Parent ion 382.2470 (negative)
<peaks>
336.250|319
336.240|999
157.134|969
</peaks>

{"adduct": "[M+HCOO]-", "formula": "C17H31N5O2", "name": "N-tert-butyl-2-[ethyl({[(1-ethyl-3,5-dimethyl-1H-pyrazol-4-yl)methyl]carbamoyl})amino]acetamide", "smiles": "CCN(CC(=O)NC(C)(C)C)C(=O)NCc1c(C)nn(CC)c1C", "instrument": "Bruker timsTOF Pro 2", "collision_energy": "20 eV", "ccs": "193.6"}
